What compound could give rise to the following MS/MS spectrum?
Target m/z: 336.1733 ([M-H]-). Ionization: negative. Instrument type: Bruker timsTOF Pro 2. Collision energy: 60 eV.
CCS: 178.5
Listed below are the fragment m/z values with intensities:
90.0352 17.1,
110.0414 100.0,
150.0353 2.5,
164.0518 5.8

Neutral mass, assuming [M-H]-: 336.1733 + 1.0073 = 337.1806 Da.
Of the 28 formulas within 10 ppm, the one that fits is C17H24FN3O3 (+1.2 ppm, RDBE 7).
Major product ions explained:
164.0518 C9H7FNO-, loss of C8H16N2O2
110.0414 C6H5FN-, loss of C11H18N2O3
90.0352 C6H4N-, loss of C11H19FN2O3
Candidate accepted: O=C(CCN1CCN2CCOCC2(CO)C1)Nc1cccc(F)c1, C17H24FN3O3.
